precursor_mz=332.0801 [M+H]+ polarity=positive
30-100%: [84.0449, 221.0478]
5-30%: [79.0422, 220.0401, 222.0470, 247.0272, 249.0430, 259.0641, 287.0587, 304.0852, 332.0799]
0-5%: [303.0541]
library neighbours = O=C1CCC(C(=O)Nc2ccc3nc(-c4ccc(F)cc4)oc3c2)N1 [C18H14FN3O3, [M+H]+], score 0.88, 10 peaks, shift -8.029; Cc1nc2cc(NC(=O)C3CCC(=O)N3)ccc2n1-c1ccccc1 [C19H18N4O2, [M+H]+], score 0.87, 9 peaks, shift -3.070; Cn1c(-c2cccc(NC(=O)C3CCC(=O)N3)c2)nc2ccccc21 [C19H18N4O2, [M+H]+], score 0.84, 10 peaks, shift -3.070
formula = C16H14ClN3O3
fragments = 247.0272 C12H8ClN2O2+, 221.0478 C11H10ClN2O+, 220.0401 C14H6NO2+, 84.0449 C4H6NO+, 79.0422 C5H5N+
smiles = O=C1CCC(C(=O)Nc2ccc(Oc3ccncc3)c(Cl)c2)N1
instrument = Bruker timsTOF Pro 2
collision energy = 40 eV
ccs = 187.3
